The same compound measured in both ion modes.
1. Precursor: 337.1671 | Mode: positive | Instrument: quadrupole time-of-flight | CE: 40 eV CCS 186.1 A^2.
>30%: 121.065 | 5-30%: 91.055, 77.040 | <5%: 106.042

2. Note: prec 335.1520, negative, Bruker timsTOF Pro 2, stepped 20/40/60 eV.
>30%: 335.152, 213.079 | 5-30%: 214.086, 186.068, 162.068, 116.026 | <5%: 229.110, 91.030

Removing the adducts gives 336.1598 from 337.1671 as [M+H]+, 336.1593 from 335.1520 as [M-H]-.
{"formula": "C19H20N4O2", "fragments": "from the [M+H]+ precursor, 121.065 C8H9O+; 91.055 C7H7+; 77.040 C6H5+", "smiles": "COc1cccc(CNc2ccc(-c3nc(C)c(C)c(=O)[nH]3)cn2)c1"}
